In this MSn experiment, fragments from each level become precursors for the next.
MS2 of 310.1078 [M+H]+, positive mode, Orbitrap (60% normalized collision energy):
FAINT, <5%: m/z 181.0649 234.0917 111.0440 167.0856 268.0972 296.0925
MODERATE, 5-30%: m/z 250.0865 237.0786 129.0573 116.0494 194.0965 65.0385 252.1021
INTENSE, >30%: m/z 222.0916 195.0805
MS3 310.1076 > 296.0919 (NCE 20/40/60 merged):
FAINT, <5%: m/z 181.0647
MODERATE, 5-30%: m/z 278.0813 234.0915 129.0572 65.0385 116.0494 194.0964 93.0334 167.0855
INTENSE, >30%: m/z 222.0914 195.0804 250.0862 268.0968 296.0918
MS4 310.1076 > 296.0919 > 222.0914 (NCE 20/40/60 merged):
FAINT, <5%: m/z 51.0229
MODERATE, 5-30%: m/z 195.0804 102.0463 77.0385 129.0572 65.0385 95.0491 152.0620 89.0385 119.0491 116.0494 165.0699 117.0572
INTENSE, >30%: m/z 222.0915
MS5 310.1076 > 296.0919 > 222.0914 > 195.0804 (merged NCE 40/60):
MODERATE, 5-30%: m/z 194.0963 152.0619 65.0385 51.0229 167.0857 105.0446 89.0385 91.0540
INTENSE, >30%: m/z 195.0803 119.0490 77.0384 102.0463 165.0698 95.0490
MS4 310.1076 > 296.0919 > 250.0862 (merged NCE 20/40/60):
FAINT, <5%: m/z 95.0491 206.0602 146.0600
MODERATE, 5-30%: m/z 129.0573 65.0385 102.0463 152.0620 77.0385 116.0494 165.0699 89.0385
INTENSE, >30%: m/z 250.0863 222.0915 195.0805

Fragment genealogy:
C18H16NO4+ -(CH2)-> C17H14NO4+ -(C2H2O3)-> C15H12NO+ -(CHN)-> C14H11O+
C18H16NO4+ -(CH2)-> C17H14NO4+ -(CH2O2)-> C16H12NO2+
FORMULA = C18H15NO4
SMILES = COC(=O)c1nc(C)c2cc(Oc3ccccc3)ccc2c1O
